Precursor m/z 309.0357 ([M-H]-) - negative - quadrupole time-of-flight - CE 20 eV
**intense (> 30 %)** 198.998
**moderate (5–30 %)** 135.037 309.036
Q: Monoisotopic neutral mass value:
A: 310.0424
Q: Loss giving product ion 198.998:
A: C6H6O2
Q: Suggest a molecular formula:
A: C13H11FN2O4S
Q: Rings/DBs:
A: 9
Q: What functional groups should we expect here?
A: carboxylic acid; nitrile; sulfonamide; benzene ring; aryl fluoride
Q: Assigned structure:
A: N#Cc1ccc(S(=O)(=O)NC2C=CC(C(=O)O)C2)cc1F
Q: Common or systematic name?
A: 4-(4-cyano-3-fluorobenzenesulfonamido)cyclopent-2-ene-1-carboxylic acid
